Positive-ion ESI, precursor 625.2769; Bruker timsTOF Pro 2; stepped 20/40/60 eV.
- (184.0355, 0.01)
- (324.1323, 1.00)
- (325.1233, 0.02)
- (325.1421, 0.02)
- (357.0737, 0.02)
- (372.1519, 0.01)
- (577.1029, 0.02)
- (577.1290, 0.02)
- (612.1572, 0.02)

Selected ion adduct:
[2M+Na]+
Based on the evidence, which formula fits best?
C16H19N3O3
Major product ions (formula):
324.1323 C16H19N3NaO3+
